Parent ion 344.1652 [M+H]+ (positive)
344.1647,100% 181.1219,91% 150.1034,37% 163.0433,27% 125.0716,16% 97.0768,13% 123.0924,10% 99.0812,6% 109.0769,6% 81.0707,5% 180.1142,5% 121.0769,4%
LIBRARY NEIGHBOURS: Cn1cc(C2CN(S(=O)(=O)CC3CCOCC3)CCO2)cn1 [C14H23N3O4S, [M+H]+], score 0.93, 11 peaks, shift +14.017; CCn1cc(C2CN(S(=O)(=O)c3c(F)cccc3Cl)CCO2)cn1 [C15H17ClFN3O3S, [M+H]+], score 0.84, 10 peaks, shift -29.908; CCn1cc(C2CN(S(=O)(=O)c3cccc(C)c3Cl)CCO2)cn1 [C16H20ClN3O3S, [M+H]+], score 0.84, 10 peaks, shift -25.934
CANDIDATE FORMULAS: C18H24F3NS (-0.7 ppm), C14H23FN5O2P (+1.7 ppm), C15H25N3O4S (+3.9 ppm); 49 CHNOPSFCl formulas within 10 ppm
FORMULA: C15H25N3O4S
FRAGMENTS: 163.0433 C6H11O3S+, 150.1034 C8H12N3+, 125.0716 C6H9N2O+, 123.0924 C7H11N2+, 109.0769 C6H9N2+, 99.0812 C6H11O+, 97.0768 C5H9N2+, 81.0707 C6H9+
SMILES: CCn1cc(C2CN(S(=O)(=O)CC3CCOCC3)CCO2)cn1
INSTRUMENT: Bruker timsTOF Pro 2
COLLISION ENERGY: stepped 20/40/60 eV
CCS: 182.8
